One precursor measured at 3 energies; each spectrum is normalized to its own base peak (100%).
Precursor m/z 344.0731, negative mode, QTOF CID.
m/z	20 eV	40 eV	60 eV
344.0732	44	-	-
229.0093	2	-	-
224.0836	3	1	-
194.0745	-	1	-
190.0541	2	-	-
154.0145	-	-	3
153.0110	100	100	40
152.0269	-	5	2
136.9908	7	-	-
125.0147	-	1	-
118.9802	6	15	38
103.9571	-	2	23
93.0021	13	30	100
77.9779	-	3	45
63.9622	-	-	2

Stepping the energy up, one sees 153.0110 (C8H6ClO-) lose its lead to 93.0021 (C2H5O2S-).
Question: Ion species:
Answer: [M-H]-
Question: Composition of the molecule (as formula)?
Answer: C15H20ClNO4S
Question: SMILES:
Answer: c1cc(Cl)cc(C2CN(C(=O)CS(C)(=O)=O)C(C)(C)CO2)c1
